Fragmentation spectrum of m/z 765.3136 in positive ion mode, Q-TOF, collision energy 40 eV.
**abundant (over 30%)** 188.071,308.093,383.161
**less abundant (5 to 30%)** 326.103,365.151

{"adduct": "[2M+H]+", "neutral_mass": "382.1529", "formula": "C21H22N2O5", "fragments": "383.161 C21H23N2O5+; 365.151 C21H21N2O4+; 308.093 C18H14NO4+; 188.071 C11H10NO2+", "rdbe": "12", "smiles": "COc1ccc(-c2cnc(COc3cccc(C(=O)NCC(C)O)c3)o2)cc1"}
